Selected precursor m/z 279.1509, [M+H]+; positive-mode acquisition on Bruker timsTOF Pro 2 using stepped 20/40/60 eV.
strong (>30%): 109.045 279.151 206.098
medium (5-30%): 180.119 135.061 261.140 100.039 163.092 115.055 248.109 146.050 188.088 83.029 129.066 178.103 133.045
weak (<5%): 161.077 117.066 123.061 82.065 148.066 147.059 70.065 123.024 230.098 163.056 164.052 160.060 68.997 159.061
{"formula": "C15H19FN2O2", "smiles": "CNC(=O)CC(=O)N1CCCC1Cc1ccc(F)cc1"}
